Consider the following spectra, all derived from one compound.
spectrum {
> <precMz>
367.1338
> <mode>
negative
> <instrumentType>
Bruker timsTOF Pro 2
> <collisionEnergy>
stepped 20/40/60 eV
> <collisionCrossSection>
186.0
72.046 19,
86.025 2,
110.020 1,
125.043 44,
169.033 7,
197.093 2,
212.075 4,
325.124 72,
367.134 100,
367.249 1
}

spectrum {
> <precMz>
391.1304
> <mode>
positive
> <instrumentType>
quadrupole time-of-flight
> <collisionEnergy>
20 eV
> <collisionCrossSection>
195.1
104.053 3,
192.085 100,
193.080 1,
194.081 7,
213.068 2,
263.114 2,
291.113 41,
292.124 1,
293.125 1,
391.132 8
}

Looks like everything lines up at 368.1411 from 367.1338 as [M-H]-, 368.1412 from 391.1304 as [M+Na]+ neutral.
FORMULA: C17H24N2O5S
FRAGMENTS: from the [M+Na]+ precursor, 291.113 C13H20N2NaO2S+, 192.085 C11H14NS+
SMILES: CCc1sc(C(=O)N2CCOC(CN(CC(=O)O)C(C)=O)C2)cc1C
